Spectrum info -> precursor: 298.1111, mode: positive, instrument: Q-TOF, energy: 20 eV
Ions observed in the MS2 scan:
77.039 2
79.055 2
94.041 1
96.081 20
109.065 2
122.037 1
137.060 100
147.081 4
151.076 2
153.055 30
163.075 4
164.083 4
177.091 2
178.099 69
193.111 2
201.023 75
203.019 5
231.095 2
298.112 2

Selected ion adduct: [M+H]+. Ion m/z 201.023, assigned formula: C8H9O4S+. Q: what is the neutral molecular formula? C14H19NO4S. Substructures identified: methoxy; sulfonamide; benzene ring. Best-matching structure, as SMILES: C=CCN(CC=C)S(=O)(=O)c1ccc(OC)c(OC)c1.
